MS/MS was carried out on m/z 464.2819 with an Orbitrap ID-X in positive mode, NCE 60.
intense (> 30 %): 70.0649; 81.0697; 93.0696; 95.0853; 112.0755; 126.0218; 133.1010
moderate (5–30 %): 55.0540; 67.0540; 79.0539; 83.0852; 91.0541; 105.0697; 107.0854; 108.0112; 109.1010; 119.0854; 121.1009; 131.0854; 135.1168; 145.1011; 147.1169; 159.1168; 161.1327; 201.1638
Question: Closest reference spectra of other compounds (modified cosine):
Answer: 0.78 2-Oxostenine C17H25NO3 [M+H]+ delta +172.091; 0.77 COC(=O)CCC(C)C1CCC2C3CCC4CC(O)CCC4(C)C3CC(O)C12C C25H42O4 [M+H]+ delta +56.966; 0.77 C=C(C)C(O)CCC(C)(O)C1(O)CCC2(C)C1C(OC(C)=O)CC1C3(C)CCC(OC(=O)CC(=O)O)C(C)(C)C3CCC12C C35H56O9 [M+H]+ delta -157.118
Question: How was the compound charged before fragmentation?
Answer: [M+H-2H2O]+
Question: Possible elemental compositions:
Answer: C26H46Cl2F3N (-0.4 ppm), C26H45NO6S (-2.0 ppm), C22H47ClN3O5P (+3.1 ppm); 52 CHNOPSFCl formulas within 5 ppm
Question: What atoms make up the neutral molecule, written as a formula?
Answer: C26H45NO6S
Question: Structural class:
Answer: Bile acids, alcohols and derivatives
Question: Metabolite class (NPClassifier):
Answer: Terpenoids / Steroids
Question: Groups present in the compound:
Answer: amide; alcohol; sulfonic acid; steroid-type tetracycle
Question: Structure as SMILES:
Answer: CC(CCC(=O)NCCS(=O)(=O)O)C1CCC2C3C(O)CC4CC(O)CCC4(C)C3CCC12C
Question: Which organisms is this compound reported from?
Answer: Homo sapiens
